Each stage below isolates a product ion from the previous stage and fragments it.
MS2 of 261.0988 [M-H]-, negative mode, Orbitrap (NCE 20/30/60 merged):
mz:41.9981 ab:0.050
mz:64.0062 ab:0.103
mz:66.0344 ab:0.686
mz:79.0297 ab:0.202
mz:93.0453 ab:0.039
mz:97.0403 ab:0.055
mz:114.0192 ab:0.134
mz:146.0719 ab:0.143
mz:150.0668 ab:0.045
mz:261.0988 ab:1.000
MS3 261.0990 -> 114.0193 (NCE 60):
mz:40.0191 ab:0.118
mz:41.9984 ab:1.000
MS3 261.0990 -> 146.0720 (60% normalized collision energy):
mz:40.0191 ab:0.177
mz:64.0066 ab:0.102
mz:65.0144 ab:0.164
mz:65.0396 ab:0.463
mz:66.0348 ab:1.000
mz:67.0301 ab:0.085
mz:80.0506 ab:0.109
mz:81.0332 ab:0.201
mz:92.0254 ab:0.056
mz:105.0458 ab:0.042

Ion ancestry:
C12H13N4O3- -(C8H9N3)-> C4H4NO3-
C12H13N4O3- -(C4H5NO3)-> C8H8N3-
1. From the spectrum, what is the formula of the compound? C12H14N4O3
2. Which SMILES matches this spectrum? n1(C)ncc(C(=O)NC(C)C(=O)O)c1-n1cccc1
3. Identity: (2R)-2-{[1-methyl-5-(1H-pyrrol-1-yl)-1H-pyrazol-4-yl]formamido}propanoic acid
